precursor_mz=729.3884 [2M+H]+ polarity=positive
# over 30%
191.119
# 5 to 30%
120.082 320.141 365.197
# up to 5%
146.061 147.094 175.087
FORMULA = C21H24N4O2
SMILES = C(C)NC(=O)c1ccc(NCc2nc(-c3ccc(CC)cc3)no2)c(C)c1
INSTRUMENT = Bruker timsTOF Pro 2
COLLISION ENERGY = 60 eV
CCS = 266.3
